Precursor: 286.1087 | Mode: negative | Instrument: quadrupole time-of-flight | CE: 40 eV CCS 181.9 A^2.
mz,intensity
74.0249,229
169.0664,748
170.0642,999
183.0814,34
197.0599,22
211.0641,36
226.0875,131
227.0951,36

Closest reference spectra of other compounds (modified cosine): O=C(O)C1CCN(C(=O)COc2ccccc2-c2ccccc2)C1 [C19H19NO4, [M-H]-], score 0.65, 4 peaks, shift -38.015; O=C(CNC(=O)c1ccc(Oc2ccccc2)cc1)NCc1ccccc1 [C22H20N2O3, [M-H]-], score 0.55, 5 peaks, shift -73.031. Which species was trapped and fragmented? [M-H]-. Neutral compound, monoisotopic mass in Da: 287.1158. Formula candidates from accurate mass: C16H17NO4 (+0.8 ppm), C9H17N7O2S (-1.6 ppm), C10H23Cl2N3O2 (-2.6 ppm), C6H16ClF2N9 (-8.9 ppm), C14H16F3NO2 (+9.3 ppm); 29 CHNOPSFCl formulas within 10 ppm. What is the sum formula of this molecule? C16H17NO4. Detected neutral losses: C2H4O2 (acetic acid) to 226.0875. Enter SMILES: COc1ccc2cc(C(C)C(=O)NCC(=O)O)ccc2c1.
